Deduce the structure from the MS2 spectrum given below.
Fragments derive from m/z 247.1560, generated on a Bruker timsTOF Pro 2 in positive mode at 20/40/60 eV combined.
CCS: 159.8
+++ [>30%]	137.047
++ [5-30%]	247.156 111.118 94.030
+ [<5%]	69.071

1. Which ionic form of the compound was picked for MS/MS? [M+H]+
2. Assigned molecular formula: C13H18N4O
3. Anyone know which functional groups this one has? furan
4. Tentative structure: c1coc(-c2nnn(CC3CCCCCC3)n2)c1
